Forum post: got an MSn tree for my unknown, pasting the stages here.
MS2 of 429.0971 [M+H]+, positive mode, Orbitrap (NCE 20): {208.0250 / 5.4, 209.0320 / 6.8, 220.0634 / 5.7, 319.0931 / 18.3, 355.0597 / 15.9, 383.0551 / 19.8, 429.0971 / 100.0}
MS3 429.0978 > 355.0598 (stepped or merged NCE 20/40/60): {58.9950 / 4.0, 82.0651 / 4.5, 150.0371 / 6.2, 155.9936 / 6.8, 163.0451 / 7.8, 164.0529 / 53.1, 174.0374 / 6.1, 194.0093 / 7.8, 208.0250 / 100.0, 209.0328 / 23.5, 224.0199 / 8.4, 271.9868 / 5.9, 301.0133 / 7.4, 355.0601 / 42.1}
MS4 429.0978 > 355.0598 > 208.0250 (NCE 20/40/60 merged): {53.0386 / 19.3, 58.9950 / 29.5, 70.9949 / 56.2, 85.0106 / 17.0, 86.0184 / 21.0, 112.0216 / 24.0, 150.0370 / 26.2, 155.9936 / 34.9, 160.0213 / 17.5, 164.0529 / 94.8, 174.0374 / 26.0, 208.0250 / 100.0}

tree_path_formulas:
C18H25N2O4S3+ -(C3H6O2)-> C15H19N2O2S3+ -(C5H9NO2S)-> C10H10NS2+
{"formula": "C18H24N2O4S3", "class": "Piperidinecarboxylic acids and derivatives", "name": "ETHYL 1-{[5-(4,5-DIMETHYL-1,3-THIAZOL-2-YL)-2-METHYLTHIOPHEN-3-YL]SULFONYL}PIPERIDINE-3-CARBOXYLATE", "smiles": "CCOC(=O)C1CCCN(S(=O)(=O)c2cc(-c3nc(C)c(C)s3)sc2C)C1"}
